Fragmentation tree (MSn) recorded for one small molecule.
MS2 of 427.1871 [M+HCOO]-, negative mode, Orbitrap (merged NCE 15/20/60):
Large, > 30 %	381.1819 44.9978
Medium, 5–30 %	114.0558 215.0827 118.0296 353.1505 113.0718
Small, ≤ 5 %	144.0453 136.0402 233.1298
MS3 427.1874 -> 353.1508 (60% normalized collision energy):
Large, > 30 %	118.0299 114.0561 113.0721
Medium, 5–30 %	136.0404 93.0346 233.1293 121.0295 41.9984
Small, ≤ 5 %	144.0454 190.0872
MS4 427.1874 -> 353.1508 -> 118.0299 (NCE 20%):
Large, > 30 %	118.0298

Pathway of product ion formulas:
C23H27N2O6- -(C3H6O2)-> C20H21N2O4- -(C13H17NO3)-> C7H4NO-
Q: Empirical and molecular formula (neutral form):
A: C22H26N2O4
Q: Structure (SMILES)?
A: CCOc1ccccc1C(=O)N1CCCC1C(=O)NCCc1ccc(O)cc1
